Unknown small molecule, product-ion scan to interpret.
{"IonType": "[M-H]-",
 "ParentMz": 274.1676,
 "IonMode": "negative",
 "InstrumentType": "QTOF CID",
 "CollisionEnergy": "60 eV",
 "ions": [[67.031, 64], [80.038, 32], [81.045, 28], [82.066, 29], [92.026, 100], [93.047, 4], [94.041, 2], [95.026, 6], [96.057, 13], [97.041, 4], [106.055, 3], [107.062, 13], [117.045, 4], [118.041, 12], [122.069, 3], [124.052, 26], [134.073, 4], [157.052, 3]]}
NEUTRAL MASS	275.1746
PRECURSOR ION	C14H20N5O-
FRAGMENTS	82.066 C5H8N-; 80.038 C4H4N2-; 67.031 C3H3N2-
FORMULA	C14H21N5O
RDBE	7
GROUPS	secondary amine, imidazole, pyrazole
SMILES	CC(C)n1nccc1C1OCCC1NCc1ncc[nH]1
